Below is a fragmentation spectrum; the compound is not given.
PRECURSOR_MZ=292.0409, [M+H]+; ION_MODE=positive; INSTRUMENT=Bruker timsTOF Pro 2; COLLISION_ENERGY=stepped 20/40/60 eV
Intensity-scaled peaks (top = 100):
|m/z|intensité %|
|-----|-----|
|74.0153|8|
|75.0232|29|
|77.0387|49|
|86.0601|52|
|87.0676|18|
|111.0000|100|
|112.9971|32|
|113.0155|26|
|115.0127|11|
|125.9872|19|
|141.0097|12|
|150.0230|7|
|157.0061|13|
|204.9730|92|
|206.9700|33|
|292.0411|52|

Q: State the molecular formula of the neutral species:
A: C11H14ClNO4S
Q: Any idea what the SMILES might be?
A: O(C)c1ccc(Cl)cc1S(=O)(=O)N1CCOCC1
